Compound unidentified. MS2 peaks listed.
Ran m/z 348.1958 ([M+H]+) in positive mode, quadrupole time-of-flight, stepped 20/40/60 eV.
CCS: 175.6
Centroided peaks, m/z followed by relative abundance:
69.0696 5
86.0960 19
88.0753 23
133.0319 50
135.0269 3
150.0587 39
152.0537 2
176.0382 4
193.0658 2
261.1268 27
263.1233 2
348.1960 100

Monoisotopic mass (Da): 347.1879
Annotate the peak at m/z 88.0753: C4H10NO+
Neutral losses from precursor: C4H9NO (morpholine) to 261.1268
Neutral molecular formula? C15H29N3O4S
RDB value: 3
Resolved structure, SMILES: CCC(C)(CNC(=O)NCC1CCS(=O)(=O)C1)N1CCOCC1
Which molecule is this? 3-[(1,1-dioxo-1lambda6-thiolan-3-yl)methyl]-1-[2-methyl-2-(morpholin-4-yl)butyl]urea
